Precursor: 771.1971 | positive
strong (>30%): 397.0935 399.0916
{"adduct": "[2M+Na]+", "formula": "C19H19ClN2O4", "precursor_ion": "C38H38Cl2N4NaO8+", "instrument": "Bruker timsTOF Pro 2", "collision_energy": "40 eV", "ccs": "264.0"}
